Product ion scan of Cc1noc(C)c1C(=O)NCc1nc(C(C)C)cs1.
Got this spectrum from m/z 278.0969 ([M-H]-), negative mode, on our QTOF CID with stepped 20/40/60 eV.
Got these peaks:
278.098 / 1.00 C13H16N3O2S-
126.038 / 0.49 C6H8NS-
151.050 / 0.30 C7H7N2O2-
111.015 / 0.28 C5H5NS-
138.043 / 0.23 C6H6N2O2-
110.007 / 0.21 C5H4NS-
181.044 / 0.13 C8H9N2OS-
96.045 / 0.09 C5H6NO-
Ion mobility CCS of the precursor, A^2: 170.1
